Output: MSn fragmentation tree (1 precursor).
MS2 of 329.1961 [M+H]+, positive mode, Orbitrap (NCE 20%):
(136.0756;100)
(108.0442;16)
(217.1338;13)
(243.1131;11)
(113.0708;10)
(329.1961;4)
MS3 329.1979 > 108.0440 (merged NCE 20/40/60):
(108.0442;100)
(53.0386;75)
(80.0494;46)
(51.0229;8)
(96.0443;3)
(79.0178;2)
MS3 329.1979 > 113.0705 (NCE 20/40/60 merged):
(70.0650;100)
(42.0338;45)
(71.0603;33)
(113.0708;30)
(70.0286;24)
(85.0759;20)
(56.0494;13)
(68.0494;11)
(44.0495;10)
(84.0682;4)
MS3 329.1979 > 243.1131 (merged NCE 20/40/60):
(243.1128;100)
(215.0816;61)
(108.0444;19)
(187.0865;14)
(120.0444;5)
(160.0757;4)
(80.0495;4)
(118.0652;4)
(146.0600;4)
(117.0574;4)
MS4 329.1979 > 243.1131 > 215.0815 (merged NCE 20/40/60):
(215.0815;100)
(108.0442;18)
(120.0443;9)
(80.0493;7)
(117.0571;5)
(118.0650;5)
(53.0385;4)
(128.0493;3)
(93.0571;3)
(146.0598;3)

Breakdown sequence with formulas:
C18H25N4O2+ -(C12H19N3O)-> C6H6NO+
C18H25N4O2+ -(C13H16N2O)-> C5H9N2O+
formula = C18H24N4O2
smiles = CCOc1ccc(CN2CCN(C(=O)c3cccn3C)CC2)cn1
name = 1-[(6-ETHOXYPYRIDIN-3-YL)METHYL]-4-(1-METHYL-1H-PYRROLE-2-CARBONYL)PIPERAZINE
